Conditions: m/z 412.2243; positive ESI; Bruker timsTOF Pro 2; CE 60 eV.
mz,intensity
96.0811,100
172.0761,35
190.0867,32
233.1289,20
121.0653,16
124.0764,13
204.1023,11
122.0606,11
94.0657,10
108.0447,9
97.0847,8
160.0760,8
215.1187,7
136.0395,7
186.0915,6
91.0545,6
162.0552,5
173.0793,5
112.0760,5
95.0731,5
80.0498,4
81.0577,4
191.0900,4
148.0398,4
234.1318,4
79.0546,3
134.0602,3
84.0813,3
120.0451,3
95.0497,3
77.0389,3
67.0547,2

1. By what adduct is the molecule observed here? [M+H]+
2. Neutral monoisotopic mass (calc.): 411.2158
3. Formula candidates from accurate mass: C26H28F3N (-0.9 ppm), C23H29N3O4 (+3.0 ppm), C18H30ClN7O2 (+5.0 ppm), C22H32F2NO2P (+7.7 ppm); 78 CHNOPSFCl formulas within 10 ppm
4. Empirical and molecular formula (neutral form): C23H29N3O4
5. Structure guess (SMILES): COc1cccc(CN(C)C(=O)CN2CCC(C(=O)Nc3ccccc3O)CC2)c1
